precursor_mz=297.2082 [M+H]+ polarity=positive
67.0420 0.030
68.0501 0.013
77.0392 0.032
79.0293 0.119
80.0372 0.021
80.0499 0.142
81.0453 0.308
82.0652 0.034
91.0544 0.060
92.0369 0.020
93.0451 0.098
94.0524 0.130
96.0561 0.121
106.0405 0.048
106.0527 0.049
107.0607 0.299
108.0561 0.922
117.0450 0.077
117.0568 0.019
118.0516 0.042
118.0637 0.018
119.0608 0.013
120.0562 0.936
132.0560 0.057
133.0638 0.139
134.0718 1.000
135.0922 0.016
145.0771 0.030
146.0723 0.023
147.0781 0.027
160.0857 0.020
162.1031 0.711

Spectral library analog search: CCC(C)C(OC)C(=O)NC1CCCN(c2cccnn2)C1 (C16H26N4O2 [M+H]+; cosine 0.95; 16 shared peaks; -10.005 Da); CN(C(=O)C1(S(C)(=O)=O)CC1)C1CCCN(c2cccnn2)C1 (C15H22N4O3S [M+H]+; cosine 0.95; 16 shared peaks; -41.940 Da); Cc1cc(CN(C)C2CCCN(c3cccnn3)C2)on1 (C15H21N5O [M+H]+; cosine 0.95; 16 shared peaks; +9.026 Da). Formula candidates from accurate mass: C18H24N4 (+2.8 ppm), C17H29ClN2 (-3.4 ppm), C14H29FO5 (+3.4 ppm), C13H30FN2O2P (-6.6 ppm), C15H30F2OS (+8.0 ppm); 12 CHNOPSFCl formulas within 10 ppm. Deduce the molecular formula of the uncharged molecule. C18H24N4. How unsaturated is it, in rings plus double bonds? 9. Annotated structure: c1ccc(CCCNC2CCCN(c3cccnn3)C2)cc1. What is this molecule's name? N-(3-phenylpropyl)-1-(pyridazin-3-yl)piperidin-3-amine. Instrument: Bruker timsTOF Pro 2. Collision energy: 60 eV. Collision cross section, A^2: 163.9.
